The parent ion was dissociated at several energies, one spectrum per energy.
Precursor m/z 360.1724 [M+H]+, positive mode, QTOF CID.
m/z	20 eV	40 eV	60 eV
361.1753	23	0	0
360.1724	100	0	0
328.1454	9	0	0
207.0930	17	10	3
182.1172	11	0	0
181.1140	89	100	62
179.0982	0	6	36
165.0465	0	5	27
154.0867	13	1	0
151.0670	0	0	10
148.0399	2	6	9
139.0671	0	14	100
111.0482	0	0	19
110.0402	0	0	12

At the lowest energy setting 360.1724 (C19H23FN3O3+) is the base peak; at the highest, 139.0671 (C7H8FN2+) is.
- Fragment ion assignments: 207.0930 C11H12FN2O+, 181.1140 C10H14FN2+, 179.0982 C10H12FN2+, 165.0465 C8H6FN2O+, 154.0867 C8H12NO2+, 139.0671 C7H8FN2+, 111.0482 C6H6FN+, 110.0402 C6H5FN+
- Assigned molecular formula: C19H22FN3O3
- Write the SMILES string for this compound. c1(C)c(C(=O)Nc2cc(F)cc(N3CCCC3)c2)[nH]c(C)c1C(=O)OC
- Chemical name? methyl 5-{[3-fluoro-5-(pyrrolidin-1-yl)phenyl]carbamoyl}-2,4-dimethyl-1H-pyrrole-3-carboxylate
